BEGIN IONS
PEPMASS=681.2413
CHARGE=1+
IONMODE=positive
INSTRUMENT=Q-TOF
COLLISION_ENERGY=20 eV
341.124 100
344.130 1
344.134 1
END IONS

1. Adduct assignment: [2M+H]+
2. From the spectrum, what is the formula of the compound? C17H16N4O4
3. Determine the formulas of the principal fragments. 341.124 C17H17N4O4+
